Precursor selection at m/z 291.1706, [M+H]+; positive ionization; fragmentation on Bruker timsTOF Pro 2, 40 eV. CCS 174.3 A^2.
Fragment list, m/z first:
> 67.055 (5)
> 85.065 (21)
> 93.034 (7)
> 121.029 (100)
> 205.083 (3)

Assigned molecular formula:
C16H22N2O3
Structure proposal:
NC1CCN(C(=O)c2ccc(OCC3CCCO3)cc2)C1
